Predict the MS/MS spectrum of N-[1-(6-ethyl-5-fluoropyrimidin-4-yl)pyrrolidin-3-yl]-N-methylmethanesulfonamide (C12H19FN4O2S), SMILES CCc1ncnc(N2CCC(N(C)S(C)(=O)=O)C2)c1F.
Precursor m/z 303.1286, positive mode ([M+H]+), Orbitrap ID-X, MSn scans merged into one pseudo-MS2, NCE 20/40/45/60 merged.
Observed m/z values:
<peak_list>
<pt mz="303.1286" intensity="100"/>
<pt mz="154.0773" intensity="32"/>
<pt mz="155.0851" intensity="27"/>
<pt mz="126.0586" intensity="26"/>
<pt mz="125.0508" intensity="22"/>
<pt mz="209.1197" intensity="15"/>
<pt mz="70.0649" intensity="8"/>
<pt mz="148.0867" intensity="7"/>
<pt mz="139.0539" intensity="7"/>
<pt mz="112.0430" intensity="6"/>
<pt mz="85.0321" intensity="5"/>
<pt mz="168.0931" intensity="5"/>
<pt mz="154.0900" intensity="4"/>
<pt mz="133.0632" intensity="4"/>
<pt mz="105.0445" intensity="4"/>
<pt mz="162.1024" intensity="4"/>
<pt mz="153.0821" intensity="3"/>
<pt mz="189.1134" intensity="3"/>
<pt mz="158.0485" intensity="3"/>
<pt mz="167.0852" intensity="3"/>
</peak_list>
